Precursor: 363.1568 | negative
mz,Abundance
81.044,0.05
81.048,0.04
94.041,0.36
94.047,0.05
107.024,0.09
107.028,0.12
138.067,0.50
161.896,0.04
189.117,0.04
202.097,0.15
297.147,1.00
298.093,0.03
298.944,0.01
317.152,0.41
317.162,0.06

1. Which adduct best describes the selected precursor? [M+HCOO]-
2. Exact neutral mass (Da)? 318.1604
3. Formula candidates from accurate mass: C13H26F3O3P (+4.5 ppm), C15H19FN6O (-5.8 ppm), C7H21ClF2N10 (-6.7 ppm), C16H25F2O2P (+8.1 ppm); 33 CHNOPSFCl formulas within 10 ppm
4. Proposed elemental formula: C15H19FN6O
5. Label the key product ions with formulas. 317.152 C15H18FN6O-; 297.147 C15H17N6O-; 138.067 C6H8N3O-
6. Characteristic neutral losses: CH2O2 (formic acid from the adduct) to 317.152
7. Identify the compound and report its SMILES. CN(CC1CC(F)CN1c1ccncn1)C(=O)Cc1ccn[nH]1
8. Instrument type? Bruker timsTOF Pro 2
9. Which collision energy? 20/40/60 eV combined
